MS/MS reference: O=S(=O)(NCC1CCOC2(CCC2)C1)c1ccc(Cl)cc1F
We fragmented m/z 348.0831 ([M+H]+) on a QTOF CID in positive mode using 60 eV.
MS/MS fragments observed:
Big peaks (above 30% of base peak)	77.0391 [C6H5+], 128.9906 [C6H3ClF+], 144.9855
Mid-size peaks (5-30%)	67.0548 [C5H7+], 79.0551, 91.0549, 93.0705, 95.0861 [C7H11+], 108.9844 [C6H2Cl+], 116.9905, 140.1080 [C8H14NO+], 156.9964 [C6H5O3S+], 192.9521 [C6H3ClFO2S+]
Small peaks (below 5%)	74.0159, 81.0705 [C6H9+], 82.0658 [C5H8N+]
CCS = 253.3
